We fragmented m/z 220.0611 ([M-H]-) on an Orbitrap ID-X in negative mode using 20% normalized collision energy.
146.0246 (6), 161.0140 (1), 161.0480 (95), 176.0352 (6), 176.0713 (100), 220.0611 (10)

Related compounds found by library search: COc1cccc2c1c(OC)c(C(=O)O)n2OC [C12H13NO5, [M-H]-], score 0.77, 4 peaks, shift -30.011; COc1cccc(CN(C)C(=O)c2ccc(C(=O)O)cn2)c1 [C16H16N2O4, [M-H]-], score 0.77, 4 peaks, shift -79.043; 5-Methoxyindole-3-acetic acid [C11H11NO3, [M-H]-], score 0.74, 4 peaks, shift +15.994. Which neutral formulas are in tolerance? C9H13F2NOS (-1.0 ppm), C11H11NO4 (-2.0 ppm), C12H12FNS (+4.2 ppm); 5 CHNOPSFCl formulas within 5 ppm. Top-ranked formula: C11H11NO4. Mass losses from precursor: CO2 (carbon dioxide) to 176.0713. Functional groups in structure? carboxylic acid; methoxy; benzene ring; indole. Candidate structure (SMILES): COc1cc(OC)c2[nH]c(C(=O)O)cc2c1.
